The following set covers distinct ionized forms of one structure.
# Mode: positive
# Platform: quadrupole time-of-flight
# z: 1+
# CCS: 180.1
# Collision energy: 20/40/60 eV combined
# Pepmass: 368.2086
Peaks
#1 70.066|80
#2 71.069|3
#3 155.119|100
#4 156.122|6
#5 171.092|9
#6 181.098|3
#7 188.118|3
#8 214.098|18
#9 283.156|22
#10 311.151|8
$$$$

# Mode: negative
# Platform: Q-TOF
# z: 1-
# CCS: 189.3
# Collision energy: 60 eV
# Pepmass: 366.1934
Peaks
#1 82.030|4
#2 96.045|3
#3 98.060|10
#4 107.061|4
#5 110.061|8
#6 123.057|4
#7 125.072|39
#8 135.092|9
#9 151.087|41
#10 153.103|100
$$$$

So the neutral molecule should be 367.2013 from 368.2086 as [M+H]+, 367.2007 from 366.1934 as [M-H]-.
FORMULA: C20H25N5O2
FRAGMENTS: from the [M-H]- precursor, 153.103 C8H13N2O-, 151.087 C8H11N2O-, 135.092 C8H11N2-, 125.072 C6H9N2O-, 98.060 C5H8NO-
SMILES: O=C(NC1CC1)C1CCCN1C(=O)NCCc1cnn(-c2ccccc2)c1
